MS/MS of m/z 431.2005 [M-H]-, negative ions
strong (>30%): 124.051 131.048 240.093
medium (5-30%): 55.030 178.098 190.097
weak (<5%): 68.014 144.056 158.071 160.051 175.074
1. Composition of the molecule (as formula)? C24H25FN6O
2. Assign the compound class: Organoheterocyclic compounds / Benzimidazoles
3. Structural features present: benzene ring, piperidine, imidazole, pyrimidine, aryl fluoride
4. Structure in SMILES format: CN(c1nccc(=O)[nH]1)C1CCN(c2nc3ccccc3n2Cc2ccc(F)cc2)CC1
5. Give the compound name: Mizolastine
6. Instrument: Orbitrap ID-X
7. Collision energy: 45% (normalized)
